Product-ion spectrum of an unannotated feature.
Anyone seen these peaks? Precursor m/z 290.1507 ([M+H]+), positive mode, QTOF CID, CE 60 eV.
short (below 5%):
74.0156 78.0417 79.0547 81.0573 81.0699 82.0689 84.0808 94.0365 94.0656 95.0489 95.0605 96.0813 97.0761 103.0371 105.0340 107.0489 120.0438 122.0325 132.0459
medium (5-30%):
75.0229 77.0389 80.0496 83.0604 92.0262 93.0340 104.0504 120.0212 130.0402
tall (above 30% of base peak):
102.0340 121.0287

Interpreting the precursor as [M+H]+ gives M = 290.1507 - 1.0073, i.e. 289.1434 Da.
The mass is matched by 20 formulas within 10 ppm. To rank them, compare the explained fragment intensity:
C15H19N3O3 +2.7 ppm, 98%
C9H20N7O2P +6.3 ppm, 79%
C8H16FN9O2 +8.0 ppm, 79%
Best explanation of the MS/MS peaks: C15H19N3O3 (+2.7 ppm, RDBE 8).
Identify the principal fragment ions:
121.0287 C7H5O2+, loss of C8H15N3O
120.0438 C7H6NO+, loss of C8H14N2O2
104.0504 C7H6N+, loss of C8H14N2O3
102.0340 C7H4N+, loss of C8H16N2O3
94.0656 C6H8N+, loss of C9H12N2O3
93.0340 C6H5O+, loss of C9H15N3O2
83.0604 C4H7N2+, loss of C11H13NO3
77.0389 C6H5+, loss of C9H15N3O3; phenyl
75.0229 C6H3+, loss of C9H17N3O3
Fragments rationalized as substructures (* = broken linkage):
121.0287 *Oc1ccccc1C(*)=O
120.0438 *c1ccccc1C(N)=O
93.0340 *Oc1ccccc1*
77.0389 *c1ccccc1*
Our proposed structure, CC(C)CCc1noc(COc2ccccc2C(N)=O)n1, matches the formula C15H19N3O3.
